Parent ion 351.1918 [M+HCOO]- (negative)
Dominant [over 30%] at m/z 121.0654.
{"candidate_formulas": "C17H26N2O3 (-2.4 ppm), C10H23FN8O2 (+2.6 ppm), C17H29ClF2 (+3.3 ppm), C15H25F3N2O (+5.5 ppm), C13H30N4S2 (+7.9 ppm); 14 CHNOPSFCl formulas within 10 ppm", "formula": "C17H26N2O3", "fragments": "121.0654 C8H9O-", "groups": "urea; benzene ring", "smiles": "Cc1cccc(C)c1OCCNC(=O)NC1CCOC(C)C1", "instrument": "Bruker timsTOF Pro 2", "collision_energy": "stepped 20/40/60 eV", "ccs": "204.2"}
